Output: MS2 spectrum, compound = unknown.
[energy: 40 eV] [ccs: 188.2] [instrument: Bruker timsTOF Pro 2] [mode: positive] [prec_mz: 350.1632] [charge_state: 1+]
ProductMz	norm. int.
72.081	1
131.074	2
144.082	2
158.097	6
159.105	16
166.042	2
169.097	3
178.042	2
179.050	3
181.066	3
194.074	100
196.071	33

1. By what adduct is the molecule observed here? [M+H]+
2. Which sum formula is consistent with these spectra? C18H24ClN3O2
3. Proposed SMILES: Cc1c(Cl)ccc2c1N(CC(=O)NCC(=O)N1CCCC1)CCC2
